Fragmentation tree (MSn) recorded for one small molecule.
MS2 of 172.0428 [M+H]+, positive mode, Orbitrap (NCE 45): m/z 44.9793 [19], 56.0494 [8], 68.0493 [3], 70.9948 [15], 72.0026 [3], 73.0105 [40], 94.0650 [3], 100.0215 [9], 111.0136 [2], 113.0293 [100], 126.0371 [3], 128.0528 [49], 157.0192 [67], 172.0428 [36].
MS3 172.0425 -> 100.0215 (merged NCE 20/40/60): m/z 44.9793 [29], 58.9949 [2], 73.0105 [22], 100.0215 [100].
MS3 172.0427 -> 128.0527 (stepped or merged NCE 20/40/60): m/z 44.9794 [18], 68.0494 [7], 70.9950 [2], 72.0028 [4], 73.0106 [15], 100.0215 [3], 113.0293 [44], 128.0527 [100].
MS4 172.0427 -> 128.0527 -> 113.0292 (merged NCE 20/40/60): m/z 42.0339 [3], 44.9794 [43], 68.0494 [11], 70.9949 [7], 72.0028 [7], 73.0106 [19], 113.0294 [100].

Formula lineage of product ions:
C7H10NO2S+ -(C3H4O2)-> C4H6NS+
C7H10NO2S+ -(CO2)-> C6H10NS+ -(CH3)-> C5H7NS+
Formula: C7H9NO2S
Smiles: C(C)c1nc(C)c(C(=O)O)s1
